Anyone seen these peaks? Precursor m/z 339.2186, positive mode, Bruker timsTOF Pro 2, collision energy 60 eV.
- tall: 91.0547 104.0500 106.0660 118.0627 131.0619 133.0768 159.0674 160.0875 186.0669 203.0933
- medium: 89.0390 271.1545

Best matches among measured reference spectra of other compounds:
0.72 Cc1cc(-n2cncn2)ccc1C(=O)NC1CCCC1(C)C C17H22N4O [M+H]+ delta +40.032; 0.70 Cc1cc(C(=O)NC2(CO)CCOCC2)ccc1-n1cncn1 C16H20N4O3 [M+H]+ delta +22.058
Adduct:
[M+H]+
What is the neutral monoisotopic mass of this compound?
338.2107
Formulas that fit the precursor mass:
C20H26N4O (+2.0 ppm), C12H30N6O3S (+3.9 ppm), C16H32ClFN2O2 (-6.8 ppm); 25 CHNOPSFCl formulas within 10 ppm
Empirical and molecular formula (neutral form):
C20H26N4O
Predicted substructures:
amide; benzene ring
Compound:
N,N-dicyclopentyl-3-methyl-4-(1H-1,2,4-triazol-1-yl)benzamide
Report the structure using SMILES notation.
Cc1cc(C(=O)N(C2CCCC2)C2CCCC2)ccc1-n1cncn1
